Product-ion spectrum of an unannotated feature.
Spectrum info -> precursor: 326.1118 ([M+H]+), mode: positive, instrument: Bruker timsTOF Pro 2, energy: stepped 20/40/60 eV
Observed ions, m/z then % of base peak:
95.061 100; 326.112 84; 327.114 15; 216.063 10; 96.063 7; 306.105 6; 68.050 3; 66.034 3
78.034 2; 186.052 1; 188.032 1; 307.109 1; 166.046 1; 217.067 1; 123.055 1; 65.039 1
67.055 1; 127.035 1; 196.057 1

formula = C15H14F3N3O2
groups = amide, benzene ring, pyrazole, trifluoromethyl
smiles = Cc1ccn(CC(=O)N2CCOc3c2cccc3C(F)(F)F)n1
